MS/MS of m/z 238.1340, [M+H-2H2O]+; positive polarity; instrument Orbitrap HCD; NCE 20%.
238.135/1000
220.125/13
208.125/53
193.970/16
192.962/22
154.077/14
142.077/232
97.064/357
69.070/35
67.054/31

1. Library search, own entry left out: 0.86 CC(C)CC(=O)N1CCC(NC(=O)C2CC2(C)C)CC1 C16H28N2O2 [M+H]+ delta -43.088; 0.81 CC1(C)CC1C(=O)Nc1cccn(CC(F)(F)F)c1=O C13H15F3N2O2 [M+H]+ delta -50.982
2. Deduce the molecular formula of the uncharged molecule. C15H19N3O2
3. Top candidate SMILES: C(C)(COC)C(=O)NCc1ccccc1-n1ccnc1
